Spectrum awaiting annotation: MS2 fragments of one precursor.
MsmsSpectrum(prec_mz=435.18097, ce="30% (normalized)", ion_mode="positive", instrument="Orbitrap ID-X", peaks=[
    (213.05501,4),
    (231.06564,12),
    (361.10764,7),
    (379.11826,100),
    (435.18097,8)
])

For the [M+H]+ case the neutral comes to 435.18097 - 1.0073 = 434.1737 Da.
5 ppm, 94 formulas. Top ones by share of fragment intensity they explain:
C19H26N6O4S +0.2 ppm, 100%
C17H28F2N6OS2 +0.7 ppm, 100%
C26H26O6 +1.7 ppm, 100%
C14H27ClN10O2S +2.1 ppm, 100%
Tie-break: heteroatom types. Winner C26H26O6 (+1.7 ppm, RDBE 14); runner-up C19H26N6O4S needs more element kinds.
Reading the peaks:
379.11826 C22H19O6+, loss of butene (C4H8)
361.10764 C22H17O5+, loss of C4H10O
213.05501 C13H9O3+, loss of C13H18O3
Matched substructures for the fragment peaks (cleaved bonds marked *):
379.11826 *Cc1c2c(c(O)c3c(=O)c(-c4ccc(O)cc4OC)coc13)C=CC(C)(C)O2
To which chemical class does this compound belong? Phenylpropanoids and polyketides > Isoflavonoids > Isoflavans
Compound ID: 3-(2-Methoxy-4-hydroxyphenyl)-5-hydroxy-8,8-dimethyl-10-prenyl-4H,8H-benzo[1,2-b:5,4-b']dipyran-4-one; molecular formula C26H26O6; SMILES C(Cc1c2c(c(O)c3c(=O)c(-c4ccc(O)cc4OC)coc13)C=CC(C)(C)O2)=C(C)C
